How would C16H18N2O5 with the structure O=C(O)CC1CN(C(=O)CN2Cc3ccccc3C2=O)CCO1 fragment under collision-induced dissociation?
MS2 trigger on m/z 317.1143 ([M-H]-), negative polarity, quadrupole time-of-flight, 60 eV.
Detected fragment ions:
               m/e relative abundance                Ion
========================================================
            91.056                 33              C7H7-
           102.035                  4             C7H4N-
           116.050                  5             C8H6N-
           128.050                  6             C9H6N-
           131.037                  4
           132.045                 13            C8H6NO-
           144.045                100            C9H6NO-
           146.061                 26            C9H8NO-
           170.062                  3           C11H8NO-
Ion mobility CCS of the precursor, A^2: 177.1
